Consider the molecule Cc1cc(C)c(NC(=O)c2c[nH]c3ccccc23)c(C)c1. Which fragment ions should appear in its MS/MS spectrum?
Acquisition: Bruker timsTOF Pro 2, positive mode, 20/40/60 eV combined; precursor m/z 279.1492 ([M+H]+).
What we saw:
peak_list = {89.0388: 14, 91.0548: 4, 106.0655: 12, 116.0499: (37, "C8H6N+"), 118.0655: (14, "C8H8N+"), 119.0860: (4, "C9H11+"), 120.0821: (7, "C8H10N+"), 121.0892: (38, "C8H11N+"), 134.0970: (3, "C9H12N+"), 136.1125: (49, "C9H14N+"), 144.0449: (100, "C9H6NO+"), 279.1500: (93, "C18H19N2O+")}
